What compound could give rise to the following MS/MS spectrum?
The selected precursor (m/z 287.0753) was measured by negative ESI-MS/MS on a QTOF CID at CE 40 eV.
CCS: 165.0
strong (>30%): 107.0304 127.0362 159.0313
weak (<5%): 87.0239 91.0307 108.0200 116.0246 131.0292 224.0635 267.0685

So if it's [M-H]-, the molecule itself is 287.0753 + 1.0073 = 288.0826 Da.
Filtering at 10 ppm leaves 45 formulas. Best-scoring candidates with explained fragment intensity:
C6H12ClF3N8 +0.1 ppm, 97%
C14H10F2N4O +1.1 ppm, 100%
C11H11F3N4O2 -2.9 ppm, 100%
Coverage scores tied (C14H10F2N4O, C11H11F3N4O2); formula set to C14H10F2N4O (+1.1 ppm, RDBE 11).
Interpretation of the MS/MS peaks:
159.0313 C7H3N4O-, loss of C7H6F2
127.0362 C7H5F2-, loss of C7H4N4O
116.0246 C6H2N3-, loss of C8H7F2NO
107.0304 C7H4F-, loss of C7H5FN4O
87.0239 C7H3-, loss of C7H6F2N4O
Pieces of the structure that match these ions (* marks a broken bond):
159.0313 *C(=O)Nc1ccc2nncn2c1
127.0362 *c1cc(C)c(F)cc1F
116.0246 *c1ccc2nncn2c1
It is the C14H10F2N4O compound drawn as Cc1cc(C(=O)Nc2ccc3nncn3c2)c(F)cc1F.
